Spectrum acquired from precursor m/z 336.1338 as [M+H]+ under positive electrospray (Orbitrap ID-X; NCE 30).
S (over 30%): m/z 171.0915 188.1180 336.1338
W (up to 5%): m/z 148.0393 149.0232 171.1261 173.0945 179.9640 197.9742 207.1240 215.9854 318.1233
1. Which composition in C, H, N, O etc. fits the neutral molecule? C19H17N3O3
2. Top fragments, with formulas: 188.1180 C11H14N3+; 171.0915 C11H11N2+
3. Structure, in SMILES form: CC(NC(=O)c1ccccc1C(=O)O)c1ccc(-n2ccnc2)cc1
4. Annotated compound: N-[1-(4-Imidazol-1-yl-phenyl)-ethyl]-phthalamic acid
